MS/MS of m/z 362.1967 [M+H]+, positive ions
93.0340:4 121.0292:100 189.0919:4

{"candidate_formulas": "C20H27NO5 (+1.4 ppm), C15H28ClF4N3 (-3.8 ppm), C14H28N5O4P (+4.2 ppm), C9H26F2N9O2P (-5.8 ppm), C15H25F2N5O3 (-8.6 ppm); 43 CHNOPSFCl formulas within 10 ppm", "formula": "C20H27NO5", "groups": "carboxylic acid, amide, benzene ring", "smiles": "c1cc(OC2CCCC2)ccc1C(=O)N(CCC(=O)O)C1CCOCC1", "instrument": "Bruker timsTOF Pro 2", "collision_energy": "40 eV", "ccs": "193.7"}
